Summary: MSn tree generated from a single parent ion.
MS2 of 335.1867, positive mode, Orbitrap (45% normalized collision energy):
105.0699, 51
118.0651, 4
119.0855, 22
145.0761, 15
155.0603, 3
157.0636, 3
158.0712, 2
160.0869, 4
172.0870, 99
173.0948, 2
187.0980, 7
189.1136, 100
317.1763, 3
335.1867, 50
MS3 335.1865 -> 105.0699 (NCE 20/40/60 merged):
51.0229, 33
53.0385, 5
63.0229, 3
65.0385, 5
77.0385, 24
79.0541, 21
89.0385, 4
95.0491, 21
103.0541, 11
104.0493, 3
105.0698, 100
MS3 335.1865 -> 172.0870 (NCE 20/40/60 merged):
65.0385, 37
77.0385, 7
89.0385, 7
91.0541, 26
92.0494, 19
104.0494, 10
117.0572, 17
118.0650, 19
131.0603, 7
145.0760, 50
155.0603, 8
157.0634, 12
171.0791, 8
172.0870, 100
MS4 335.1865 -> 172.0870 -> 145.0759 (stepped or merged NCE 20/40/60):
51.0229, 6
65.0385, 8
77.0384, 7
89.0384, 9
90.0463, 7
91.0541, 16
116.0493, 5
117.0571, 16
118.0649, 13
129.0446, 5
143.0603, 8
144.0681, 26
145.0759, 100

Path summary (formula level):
C20H23N4O+ -(C12H14N4O)-> C8H9+
C20H23N4O+ -(C10H13NO)-> C10H10N3+ -(CHN)-> C9H9N2+
Q: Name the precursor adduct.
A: [M+H]+
Q: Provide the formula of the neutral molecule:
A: C20H22N4O
Q: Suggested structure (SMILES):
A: C(=O)(CCc1ccccc1C)NCc1cncc(-c2ccnn2C)c1
